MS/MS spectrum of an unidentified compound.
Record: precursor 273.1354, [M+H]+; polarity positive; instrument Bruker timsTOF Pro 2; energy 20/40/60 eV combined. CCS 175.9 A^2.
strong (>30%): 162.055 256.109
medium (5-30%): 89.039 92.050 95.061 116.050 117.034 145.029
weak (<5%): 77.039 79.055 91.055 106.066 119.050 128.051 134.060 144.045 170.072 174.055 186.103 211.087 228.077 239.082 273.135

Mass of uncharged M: 272.1273
Calculated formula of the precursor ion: C14H17N4O2+
Which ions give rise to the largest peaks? 256.109 C14H14N3O2+, 162.055 C9H8NO2+, 145.029 C9H5O2+, 95.061 C5H7N2+, 89.039 C7H5+
Annotate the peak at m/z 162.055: C9H8NO2+
From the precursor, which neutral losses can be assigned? H3N (ammonia) to 256.109
Which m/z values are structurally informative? 77.039 = phenyl
What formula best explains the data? C14H16N4O2
Total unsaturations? 9
What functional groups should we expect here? amide; benzene ring; pyrazole
Enter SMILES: CCc1[nH]ncc1NC(=O)c1cccc(C(N)=O)c1C
